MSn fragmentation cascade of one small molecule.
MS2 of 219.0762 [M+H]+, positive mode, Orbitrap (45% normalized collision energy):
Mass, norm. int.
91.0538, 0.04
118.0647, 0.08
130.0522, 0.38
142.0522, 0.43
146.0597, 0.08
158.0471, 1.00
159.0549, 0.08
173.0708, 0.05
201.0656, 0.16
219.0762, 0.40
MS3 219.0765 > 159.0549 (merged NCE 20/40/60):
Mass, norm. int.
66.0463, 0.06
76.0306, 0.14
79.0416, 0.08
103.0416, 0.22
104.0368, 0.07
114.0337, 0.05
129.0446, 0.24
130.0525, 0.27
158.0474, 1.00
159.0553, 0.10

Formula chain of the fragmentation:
C11H11N2O3+ -(C2H4O2)-> C9H7N2O+
- What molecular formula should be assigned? C11H10N2O3
- Give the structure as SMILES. COc1ccc(-n2ccc(C(=O)O)n2)cc1
